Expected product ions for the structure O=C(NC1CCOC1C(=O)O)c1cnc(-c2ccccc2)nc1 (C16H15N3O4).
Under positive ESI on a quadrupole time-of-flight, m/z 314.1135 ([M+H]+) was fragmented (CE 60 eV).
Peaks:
mass,Relative,assignment
77.0391,15,C6H5+
81.0453,25,C4H5N2+
104.0498,100,
128.0499,35,
130.0650,13,
155.0608,42,C10H7N2+
156.0684,86,C10H8N2+
183.0563,20,C11H7N2O+
Collision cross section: 177.4
